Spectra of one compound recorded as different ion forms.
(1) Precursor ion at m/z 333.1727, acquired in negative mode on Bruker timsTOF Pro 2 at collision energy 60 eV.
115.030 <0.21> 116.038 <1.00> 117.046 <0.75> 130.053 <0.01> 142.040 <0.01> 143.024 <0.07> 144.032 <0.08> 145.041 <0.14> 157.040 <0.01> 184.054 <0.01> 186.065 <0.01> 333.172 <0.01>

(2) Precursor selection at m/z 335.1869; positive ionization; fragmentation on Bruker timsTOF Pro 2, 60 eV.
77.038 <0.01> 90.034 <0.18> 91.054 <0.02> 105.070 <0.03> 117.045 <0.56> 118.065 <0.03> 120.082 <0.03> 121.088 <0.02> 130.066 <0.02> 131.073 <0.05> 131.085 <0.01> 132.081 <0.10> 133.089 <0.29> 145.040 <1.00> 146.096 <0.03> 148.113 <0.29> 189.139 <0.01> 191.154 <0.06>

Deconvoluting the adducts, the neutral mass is 334.1800 from 333.1727 as [M-H]-; 334.1796 from 335.1869 as [M+H]+.
Formula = C20H22N4O
Fragments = from the [M+H]+ precursor, 148.113 C10H14N+; 145.040 C8H5N2O+; 133.089 C9H11N+; 132.081 C9H10N+; 117.045 C7H5N2+
Smiles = Cc1cccc(N2CCN(C(=O)c3c[nH]c4ncccc34)CC2)c1C
